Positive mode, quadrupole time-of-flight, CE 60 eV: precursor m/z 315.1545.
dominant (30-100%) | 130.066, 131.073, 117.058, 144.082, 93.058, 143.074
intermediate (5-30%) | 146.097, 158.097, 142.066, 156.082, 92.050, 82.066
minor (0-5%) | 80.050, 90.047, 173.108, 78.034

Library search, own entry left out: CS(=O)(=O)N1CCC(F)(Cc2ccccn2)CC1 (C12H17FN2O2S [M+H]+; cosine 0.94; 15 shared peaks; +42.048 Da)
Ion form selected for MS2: [M+H]+
Anyone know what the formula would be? C15H23FN2O2S
Proposed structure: CC(C)CS(=O)(=O)N1CCC(F)(Cc2ccccn2)CC1
